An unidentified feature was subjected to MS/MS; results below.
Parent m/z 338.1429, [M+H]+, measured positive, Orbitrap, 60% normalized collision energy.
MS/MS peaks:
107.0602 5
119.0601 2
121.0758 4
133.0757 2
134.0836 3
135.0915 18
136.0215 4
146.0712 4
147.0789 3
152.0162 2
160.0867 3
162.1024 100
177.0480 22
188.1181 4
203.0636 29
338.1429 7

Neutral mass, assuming [M+H]+: 338.1429 - 1.0073 = 337.1356 Da.
21 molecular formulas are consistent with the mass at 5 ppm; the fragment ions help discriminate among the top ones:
C18H19N5S -1.5 ppm, 99%
C12H18F3N5O3 -1.6 ppm, 92%
C15H20FN5OS -4.9 ppm, 100%
Fragment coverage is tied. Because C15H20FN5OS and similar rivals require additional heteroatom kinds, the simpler C18H19N5S is chosen (-1.5 ppm; RDBE 12).
Top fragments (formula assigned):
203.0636 C11H11N2S+, loss of C7H9N3
177.0480 C9H9N2S+, loss of C9H11N3
162.1024 C9H12N3+, loss of C9H8N2S
146.0712 C8H8N3+, loss of C10H12N2S
136.0215 C7H6NS+, loss of C11H14N4
121.0758 C7H9N2+, loss of C11H11N3S
107.0602 C6H7N2+, loss of C12H13N3S
Which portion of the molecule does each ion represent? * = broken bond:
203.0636 *CCN(CC*)c1nsc2ccccc12
136.0215 *c1nsc2ccccc12
121.0758 *c1ncnc2c1CCC2
Our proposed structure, c1ccc2c(N3CCN(c4ncnc5c4CCC5)CC3)nsc2c1, matches the formula C18H19N5S.
